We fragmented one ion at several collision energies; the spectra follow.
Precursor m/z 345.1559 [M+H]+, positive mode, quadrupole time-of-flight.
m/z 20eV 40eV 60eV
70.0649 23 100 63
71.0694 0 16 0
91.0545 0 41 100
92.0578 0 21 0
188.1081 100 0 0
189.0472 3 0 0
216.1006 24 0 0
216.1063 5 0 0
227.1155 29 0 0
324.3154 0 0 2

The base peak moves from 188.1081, C12H14NO+, at the lowest energy to 91.0545, C7H7+, at the highest.
FRAGMENTS	227.1155 C9H15N4O3+; 216.1006 C13H14NO2+; 188.1081 C12H14NO+; 91.0545 C7H7+; 70.0649 C4H8N+
FORMULA	C17H20N4O4
SMILES	O=C(NCCc1nc(=O)o[nH]1)C1CCCN1C(=O)Cc1ccccc1
